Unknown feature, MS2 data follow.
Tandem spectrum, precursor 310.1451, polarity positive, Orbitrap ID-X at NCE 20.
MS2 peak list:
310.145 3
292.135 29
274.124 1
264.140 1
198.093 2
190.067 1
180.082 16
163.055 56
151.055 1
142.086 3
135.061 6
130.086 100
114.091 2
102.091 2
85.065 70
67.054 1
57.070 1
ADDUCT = [M+H]+
FORMULA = C16H20FNO4
SMILES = O=C(O)C(CNC(=O)C1CCCCO1)Cc1cccc(F)c1
NAME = 2-[(3-fluorophenyl)methyl]-3-[(oxan-2-yl)formamido]propanoic acid
